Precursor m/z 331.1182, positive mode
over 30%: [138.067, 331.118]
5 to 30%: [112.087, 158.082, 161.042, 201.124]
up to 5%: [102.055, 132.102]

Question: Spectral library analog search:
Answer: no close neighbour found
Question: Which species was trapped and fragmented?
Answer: [M+H]+
Question: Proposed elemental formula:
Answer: C14H14F4N4O
Question: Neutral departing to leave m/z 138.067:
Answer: C8H7F4N
Question: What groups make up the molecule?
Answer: urea, benzene ring, pyrazole, trifluoromethyl, aryl fluoride
Question: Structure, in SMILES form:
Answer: Cc1cc(NC(=O)NC(c2ccc(F)cc2)C(F)(F)F)n(C)n1
Question: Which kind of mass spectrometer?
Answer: Bruker timsTOF Pro 2
Question: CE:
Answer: 20 eV
Question: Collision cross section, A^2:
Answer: 176.0
